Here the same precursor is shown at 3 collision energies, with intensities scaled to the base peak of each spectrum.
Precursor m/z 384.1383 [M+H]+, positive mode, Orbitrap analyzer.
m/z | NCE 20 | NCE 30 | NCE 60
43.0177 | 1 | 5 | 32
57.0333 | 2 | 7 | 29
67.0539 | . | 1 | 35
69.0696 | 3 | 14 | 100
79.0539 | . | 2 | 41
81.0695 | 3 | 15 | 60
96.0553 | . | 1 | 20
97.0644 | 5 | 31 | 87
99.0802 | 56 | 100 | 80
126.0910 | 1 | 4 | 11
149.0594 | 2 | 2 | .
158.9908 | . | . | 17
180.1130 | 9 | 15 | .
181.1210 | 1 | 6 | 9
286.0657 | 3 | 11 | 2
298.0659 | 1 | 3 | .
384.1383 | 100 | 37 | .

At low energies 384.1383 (C17H23FN3O4S+) dominates the spectrum; 69.0696 (C5H9+) does so at high energies.
Fragments: 286.0657 C11H13FN3O3S+; 180.1130 C9H14N3O+; 158.9908 C6H4FO2S+; 99.0802 C6H11O+; 97.0644 C6H9O+; 96.0553 C4H6N3+; 81.0695 C6H9+; 79.0539 C6H7+
Formula: C17H22FN3O4S
Smiles: CCOc1ccc(S(=O)(=O)Nc2cnn(CC3CCOCC3)c2)cc1F
